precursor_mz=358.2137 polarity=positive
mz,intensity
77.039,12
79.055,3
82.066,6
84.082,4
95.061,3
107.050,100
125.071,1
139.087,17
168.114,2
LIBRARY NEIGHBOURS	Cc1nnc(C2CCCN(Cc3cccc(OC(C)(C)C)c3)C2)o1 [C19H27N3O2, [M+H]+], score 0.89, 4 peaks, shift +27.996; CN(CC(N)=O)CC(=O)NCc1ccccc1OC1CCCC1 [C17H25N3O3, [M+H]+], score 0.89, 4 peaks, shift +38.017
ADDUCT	[M+H]+
FORMULA	C20H27N3O3
FRAGMENTS	139.087 C7H11N2O+, 107.050 C7H7O+, 84.082 C5H10N+, 82.066 C5H8N+, 77.039 C6H5+
DIAGNOSTIC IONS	107.050 = hydroxybenzyl; 84.082 = tetrahydropyridinium (piperidine type); 77.039 = phenyl
SMILES	Cc1noc(C2CCCN(C(=O)Cc3ccc(OCC(C)C)cc3)C2)n1
INSTRUMENT	Bruker timsTOF Pro 2
COLLISION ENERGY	60 eV
CCS	189.6
